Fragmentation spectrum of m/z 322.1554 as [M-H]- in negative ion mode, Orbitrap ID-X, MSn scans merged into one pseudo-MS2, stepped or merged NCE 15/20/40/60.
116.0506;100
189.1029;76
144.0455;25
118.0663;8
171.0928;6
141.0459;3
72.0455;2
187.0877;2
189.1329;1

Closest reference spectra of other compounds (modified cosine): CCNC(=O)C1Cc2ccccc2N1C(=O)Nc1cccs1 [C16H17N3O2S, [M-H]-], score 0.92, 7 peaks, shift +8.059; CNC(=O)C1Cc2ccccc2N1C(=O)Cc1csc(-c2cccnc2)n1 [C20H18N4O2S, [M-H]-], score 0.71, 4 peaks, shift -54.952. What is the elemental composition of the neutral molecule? C19H21N3O2. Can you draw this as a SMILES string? c1ccccc1CNC(=O)N1c2ccccc2CC1C(=O)NCC.
